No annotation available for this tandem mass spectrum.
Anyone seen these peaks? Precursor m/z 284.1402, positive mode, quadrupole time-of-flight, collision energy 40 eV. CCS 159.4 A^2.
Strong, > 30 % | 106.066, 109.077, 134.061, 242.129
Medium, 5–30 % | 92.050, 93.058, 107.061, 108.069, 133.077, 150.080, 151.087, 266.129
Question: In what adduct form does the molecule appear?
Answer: [M+H]+
Question: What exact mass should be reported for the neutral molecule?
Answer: 283.1321
Question: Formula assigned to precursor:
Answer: C16H18N3O2+
Question: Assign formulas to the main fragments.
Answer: 242.129 C14H16N3O+; 134.061 C8H8NO+; 106.066 C7H8N+
Question: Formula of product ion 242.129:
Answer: C14H16N3O+
Question: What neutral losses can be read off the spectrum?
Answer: C2H2O (ketene) to 242.129
Question: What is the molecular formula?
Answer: C16H17N3O2
Question: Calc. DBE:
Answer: 10
Question: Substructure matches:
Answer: amide, benzene ring, pyridine
Question: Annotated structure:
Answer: c1(NC(C)=O)ccc(NC(=O)CCc2cccnc2)cc1
